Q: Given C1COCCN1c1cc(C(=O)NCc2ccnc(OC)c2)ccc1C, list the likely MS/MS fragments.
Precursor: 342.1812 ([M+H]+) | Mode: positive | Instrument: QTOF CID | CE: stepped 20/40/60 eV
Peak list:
# +++, > 30 %
342.182 [C19H24N3O3+]
# ++, 5–30 %
117.059 [C8H7N+],118.065 [C8H8N+],132.081 [C9H10N+],134.097 [C9H12N+],176.108 [C11H14NO+],204.103 [C12H14NO2+]
# +, ≤ 5 %
91.055 [C7H7+],105.070,122.061 [C7H8NO+],123.062,131.073 [C9H9N+],146.097 [C10H12N+],160.076 [C10H10NO+],178.123 [C11H16NO+],298.155 [C17H20N3O2+]
Collision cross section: 193.6
